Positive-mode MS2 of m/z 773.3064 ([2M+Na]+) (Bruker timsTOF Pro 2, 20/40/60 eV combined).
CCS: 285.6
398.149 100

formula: C22H21N3O3
precursor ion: C44H42N6NaO6+
rdbe: 14
